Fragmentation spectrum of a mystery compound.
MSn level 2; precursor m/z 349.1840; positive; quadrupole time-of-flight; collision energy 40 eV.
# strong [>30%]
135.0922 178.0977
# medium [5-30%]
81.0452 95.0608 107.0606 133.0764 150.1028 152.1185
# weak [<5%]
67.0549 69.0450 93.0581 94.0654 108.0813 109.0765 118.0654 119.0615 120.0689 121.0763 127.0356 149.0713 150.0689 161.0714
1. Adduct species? [M+H]+
2. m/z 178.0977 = C9H12N3O+
3. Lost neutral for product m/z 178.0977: C9H11F2N
4. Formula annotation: C18H22F2N4O
5. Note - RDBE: 9
6. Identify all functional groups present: urea, benzene ring, piperidine, pyrazole, aryl fluoride
7. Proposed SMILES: CC(CNC(=O)N1CCC(c2ccn[nH]2)CC1)c1ccc(F)cc1F
8. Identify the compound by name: N-[2-(2,4-difluorophenyl)propyl]-4-(1H-pyrazol-5-yl)piperidine-1-carboxamide
